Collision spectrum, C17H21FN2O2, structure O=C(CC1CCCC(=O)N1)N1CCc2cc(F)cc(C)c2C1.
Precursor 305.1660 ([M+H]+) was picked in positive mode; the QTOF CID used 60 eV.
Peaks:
S, > 30 %: 98.061 115.055 117.070 131.073 137.077. M, 5–30 %: 70.066 91.055 109.046 123.060 130.066 134.050 146.097 149.077 151.082 166.103 174.072.
